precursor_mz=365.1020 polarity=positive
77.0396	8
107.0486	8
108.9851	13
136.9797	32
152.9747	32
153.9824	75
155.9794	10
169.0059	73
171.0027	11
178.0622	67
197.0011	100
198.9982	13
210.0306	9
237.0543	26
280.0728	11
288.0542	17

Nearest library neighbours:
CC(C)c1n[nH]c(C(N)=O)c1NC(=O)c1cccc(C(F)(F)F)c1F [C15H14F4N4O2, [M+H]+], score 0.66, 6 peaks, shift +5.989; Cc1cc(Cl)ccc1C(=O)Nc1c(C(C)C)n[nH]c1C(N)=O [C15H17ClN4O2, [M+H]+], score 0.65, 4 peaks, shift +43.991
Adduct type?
[M+H]+
Which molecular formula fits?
C16H17ClN4O4
Annotate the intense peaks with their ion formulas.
288.0542 C14H11ClN3O2+, 197.0011 C9H6ClO3+, 169.0059 C8H6ClO2+, 152.9747 C7H2ClO2+, 136.9797 C7H2ClO+
Structure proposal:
COC(=O)c1ccc(Cl)c(C(=O)Nc2c(C(C)C)n[nH]c2C(N)=O)c1
Instrument:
Bruker timsTOF Pro 2
Collision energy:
60 eV
Collision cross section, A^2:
185.0
